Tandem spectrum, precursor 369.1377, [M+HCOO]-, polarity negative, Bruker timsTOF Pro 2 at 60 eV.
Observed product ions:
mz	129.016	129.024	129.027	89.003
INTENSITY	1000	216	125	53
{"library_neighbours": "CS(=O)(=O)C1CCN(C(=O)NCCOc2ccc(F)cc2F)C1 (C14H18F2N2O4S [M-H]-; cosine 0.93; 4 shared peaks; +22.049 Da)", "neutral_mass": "324.1398", "candidate_formulas": "C15H18F2N4O2 (-0.9 ppm), C7H20ClF3N8O (-1.8 ppm), C14H26Cl2N2O2 (+7.3 ppm), C13H24O9 (-7.8 ppm), C11H22FN4O4P (+10.0 ppm); 44 CHNOPSFCl formulas within 10 ppm", "formula": "C15H18F2N4O2", "rdbe": "8", "smiles": "CN(Cc1cnn(C)c1)C(=O)NCCOc1ccc(F)c(F)c1", "name": "1-[2-(3,4-difluorophenoxy)ethyl]-3-methyl-3-[(1-methyl-1H-pyrazol-4-yl)methyl]urea"}
